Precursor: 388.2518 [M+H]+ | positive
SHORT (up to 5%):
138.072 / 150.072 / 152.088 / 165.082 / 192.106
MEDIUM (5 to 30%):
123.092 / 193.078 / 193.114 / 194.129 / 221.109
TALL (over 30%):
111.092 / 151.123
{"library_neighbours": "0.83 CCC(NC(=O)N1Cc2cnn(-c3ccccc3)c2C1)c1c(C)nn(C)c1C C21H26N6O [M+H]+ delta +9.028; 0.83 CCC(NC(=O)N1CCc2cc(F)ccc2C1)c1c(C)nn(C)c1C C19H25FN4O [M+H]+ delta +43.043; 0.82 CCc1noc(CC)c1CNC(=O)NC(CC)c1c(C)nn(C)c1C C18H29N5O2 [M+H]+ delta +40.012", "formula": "C21H30FN5O", "smiles": "CCC(NC(=O)N1CCCN(c2ccccc2F)CC1)c1c(C)nn(C)c1C", "instrument": "Bruker timsTOF Pro 2", "collision_energy": "40 eV", "ccs": "183.9"}
